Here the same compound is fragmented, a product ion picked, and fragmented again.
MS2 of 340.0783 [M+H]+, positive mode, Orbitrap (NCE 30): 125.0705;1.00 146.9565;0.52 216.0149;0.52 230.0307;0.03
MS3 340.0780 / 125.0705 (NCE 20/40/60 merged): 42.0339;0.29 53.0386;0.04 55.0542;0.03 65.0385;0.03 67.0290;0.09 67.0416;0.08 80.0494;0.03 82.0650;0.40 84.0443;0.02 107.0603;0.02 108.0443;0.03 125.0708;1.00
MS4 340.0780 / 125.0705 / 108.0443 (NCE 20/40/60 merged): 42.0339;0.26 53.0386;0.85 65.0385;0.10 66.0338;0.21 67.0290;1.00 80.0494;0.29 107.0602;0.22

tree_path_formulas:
C14H18N3O3S2+, minus C8H9NO2S2 gives C6H9N2O+, minus H3N gives C6H6NO+
Q: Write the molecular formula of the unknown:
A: C14H17N3O3S2
Q: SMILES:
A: O=S(=O)(c1cccs1)N1CCC(Oc2nc(C)cc(C)n2)C1
